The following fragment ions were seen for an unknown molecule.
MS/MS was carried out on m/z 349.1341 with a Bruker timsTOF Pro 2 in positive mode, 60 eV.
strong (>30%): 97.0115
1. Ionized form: [M+H]+
2. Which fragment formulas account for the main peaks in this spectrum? 97.0115 C5H5S+
3. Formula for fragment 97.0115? C5H5S+
4. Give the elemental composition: C16H20N4O3S
5. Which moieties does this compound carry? carboxylic acid; amide; piperidine; thiophene
6. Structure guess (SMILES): O=C(O)CCC1CCCCN1C(=O)c1cn(Cc2cccs2)nn1
7. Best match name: 3-(1-{1-[(thiophen-2-yl)methyl]-1H-1,2,3-triazole-4-carbonyl}piperidin-2-yl)propanoic acid
